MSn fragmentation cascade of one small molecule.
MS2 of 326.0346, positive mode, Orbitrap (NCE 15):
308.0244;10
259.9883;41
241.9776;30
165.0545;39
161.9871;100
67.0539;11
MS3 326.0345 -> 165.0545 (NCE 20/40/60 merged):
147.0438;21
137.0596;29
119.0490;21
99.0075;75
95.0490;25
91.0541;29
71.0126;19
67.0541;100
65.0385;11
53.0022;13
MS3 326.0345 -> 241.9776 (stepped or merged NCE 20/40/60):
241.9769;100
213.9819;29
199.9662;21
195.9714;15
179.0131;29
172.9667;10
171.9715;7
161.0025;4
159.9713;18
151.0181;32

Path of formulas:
C15H14Cl2NO3+ -(C6H5Cl2N)-> C9H9O3+
C15H14Cl2NO3+ -(C5H8O)-> C10H6Cl2NO2+
Q: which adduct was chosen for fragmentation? [M+H]+
Suggest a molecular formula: C15H13Cl2NO3
Deduced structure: O=C(O)C1C2C=CC(C2)C1C(=O)Nc1ccc(Cl)c(Cl)c1
